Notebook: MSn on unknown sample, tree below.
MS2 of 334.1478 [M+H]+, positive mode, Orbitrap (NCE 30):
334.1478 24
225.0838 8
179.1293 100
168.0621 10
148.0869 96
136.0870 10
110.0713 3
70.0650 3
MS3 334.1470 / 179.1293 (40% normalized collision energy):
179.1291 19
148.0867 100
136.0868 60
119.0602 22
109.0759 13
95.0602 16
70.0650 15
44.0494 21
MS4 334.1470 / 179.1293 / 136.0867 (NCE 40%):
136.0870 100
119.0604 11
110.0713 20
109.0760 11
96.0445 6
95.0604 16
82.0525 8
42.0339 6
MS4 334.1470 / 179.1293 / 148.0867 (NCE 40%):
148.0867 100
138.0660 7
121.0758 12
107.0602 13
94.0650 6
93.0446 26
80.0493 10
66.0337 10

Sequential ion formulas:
C16H18F2N5O+, minus C7H3F2NO gives C9H15N4+, minus C2H5N gives C7H10N3+
C16H18F2N5O+, minus C7H3F2NO gives C9H15N4+, minus CH5N gives C8H10N3+
Neutral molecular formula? C16H17F2N5O
2D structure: C1C(N(C)C(=O)Nc2c(F)cccc2F)CN1c1ccc(C)nn1
